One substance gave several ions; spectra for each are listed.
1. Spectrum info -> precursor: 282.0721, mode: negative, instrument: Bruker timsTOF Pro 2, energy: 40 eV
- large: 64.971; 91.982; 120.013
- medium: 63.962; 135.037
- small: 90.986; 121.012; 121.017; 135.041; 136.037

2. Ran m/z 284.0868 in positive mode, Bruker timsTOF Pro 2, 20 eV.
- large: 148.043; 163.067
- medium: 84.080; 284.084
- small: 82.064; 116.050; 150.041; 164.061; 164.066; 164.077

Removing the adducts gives 283.0794 from 282.0721 as [M-H]-; 283.0795 from 284.0868 as [M+H]+.
formula: C12H14FN3O2S
fragments: from the [M+H]+ precursor, 163.067 C9H8FN2+, 148.043 C5H10NO2S+, 84.080 C5H10N+
smiles: N#Cc1ccc(NCCN2CCCS2(=O)=O)c(F)c1
